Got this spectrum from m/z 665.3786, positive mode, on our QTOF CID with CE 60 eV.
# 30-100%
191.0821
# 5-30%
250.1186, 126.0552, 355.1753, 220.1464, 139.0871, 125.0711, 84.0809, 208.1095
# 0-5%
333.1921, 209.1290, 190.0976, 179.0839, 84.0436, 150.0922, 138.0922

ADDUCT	[2M+H]+
NEUTRAL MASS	332.1848
FORMULA	C17H24N4O3
PRECURSOR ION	C34H49N8O6+
RDBE	8
GROUPS	amide; piperidine
NAME	1-{3-[2-(5-cyclobutyl-1,3,4-oxadiazol-2-yl)piperidine-1-carbonyl]azetidin-1-yl}ethan-1-one
SMILES	CC(=O)N1CC(C(=O)N2CCCCC2c2nnc(C3CCC3)o2)C1
